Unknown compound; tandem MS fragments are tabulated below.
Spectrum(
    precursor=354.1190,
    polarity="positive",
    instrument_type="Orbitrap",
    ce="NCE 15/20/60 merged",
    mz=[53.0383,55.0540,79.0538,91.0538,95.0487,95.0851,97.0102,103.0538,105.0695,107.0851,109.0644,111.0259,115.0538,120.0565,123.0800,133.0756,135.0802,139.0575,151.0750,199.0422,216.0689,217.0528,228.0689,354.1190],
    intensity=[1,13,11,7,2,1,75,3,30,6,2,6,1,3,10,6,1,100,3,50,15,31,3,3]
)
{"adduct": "[M+H]+", "fragments": "199.0422 C9H11O3S+, 139.0575 C8H11S+, 105.0695 C8H9+", "formula": "C17H23NO3S2", "smiles": "COc1cc(C)c(C)cc1S(=O)(=O)NCC(C)(C)c1ccsc1"}
